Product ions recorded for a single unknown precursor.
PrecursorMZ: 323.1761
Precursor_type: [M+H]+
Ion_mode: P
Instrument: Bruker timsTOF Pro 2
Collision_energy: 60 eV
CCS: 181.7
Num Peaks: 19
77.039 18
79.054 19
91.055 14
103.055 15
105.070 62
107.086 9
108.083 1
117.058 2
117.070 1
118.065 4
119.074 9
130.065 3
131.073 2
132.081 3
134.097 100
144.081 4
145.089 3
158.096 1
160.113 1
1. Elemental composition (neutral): C20H22N2O2
2. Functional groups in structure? amide; lactam; benzene ring
3. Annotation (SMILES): c1ccc(N2CC(C(=O)Nc3ccccc3C)CC2=O)c(C)c1C
